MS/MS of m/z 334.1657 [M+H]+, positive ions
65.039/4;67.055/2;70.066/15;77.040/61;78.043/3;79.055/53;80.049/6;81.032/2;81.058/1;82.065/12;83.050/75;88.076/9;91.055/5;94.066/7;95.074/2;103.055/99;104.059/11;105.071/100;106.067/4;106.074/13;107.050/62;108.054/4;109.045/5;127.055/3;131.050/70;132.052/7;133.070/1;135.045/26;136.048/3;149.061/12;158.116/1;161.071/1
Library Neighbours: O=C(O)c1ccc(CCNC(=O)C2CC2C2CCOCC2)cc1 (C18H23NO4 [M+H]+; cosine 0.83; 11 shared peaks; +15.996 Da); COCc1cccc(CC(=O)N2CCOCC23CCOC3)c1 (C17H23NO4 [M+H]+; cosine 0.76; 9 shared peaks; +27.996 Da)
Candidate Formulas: C11H20F5N5O (-1.1 ppm), C18H23NO5 (+2.4 ppm), C11H21ClFN9 (-2.5 ppm), C12H24N5O4P (+5.5 ppm); 34 CHNOPSFCl formulas within 10 ppm
Formula: C18H23NO5
Smiles: N1(C(=O)CCc2ccc(C(=O)O)cc2)CC(C)OC2(CCOC2)C1
Instrument: Bruker timsTOF Pro 2
Collision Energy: 60 eV
Ccs: 181.4
